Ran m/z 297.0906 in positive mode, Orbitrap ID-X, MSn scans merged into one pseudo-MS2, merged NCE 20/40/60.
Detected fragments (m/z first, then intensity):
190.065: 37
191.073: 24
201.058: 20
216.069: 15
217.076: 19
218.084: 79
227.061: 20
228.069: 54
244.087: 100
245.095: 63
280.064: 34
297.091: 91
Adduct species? [M+H]+. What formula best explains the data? C16H13ClN4. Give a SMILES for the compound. Nc1ccc(-c2cnc(N)c(-c3ccc(Cl)cc3)c2)cn1.
